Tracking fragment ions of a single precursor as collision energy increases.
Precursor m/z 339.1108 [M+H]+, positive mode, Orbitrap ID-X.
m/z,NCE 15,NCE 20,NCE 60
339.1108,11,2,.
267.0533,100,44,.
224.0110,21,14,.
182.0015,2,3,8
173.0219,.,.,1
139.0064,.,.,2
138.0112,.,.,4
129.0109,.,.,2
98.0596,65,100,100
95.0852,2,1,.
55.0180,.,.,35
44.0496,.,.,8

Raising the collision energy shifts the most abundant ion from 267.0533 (C12H12ClN2O3+) to 98.0596 (C5H8NO+).
{"fragments": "267.0533 C12H12ClN2O3+; 224.0110 C10H7ClNO3+; 98.0596 C5H8NO+; 55.0180 C3H3O+", "formula": "C16H19ClN2O4", "smiles": "CC1(C)COCCN1C(=O)CCn1c(=O)oc2cc(Cl)ccc21"}
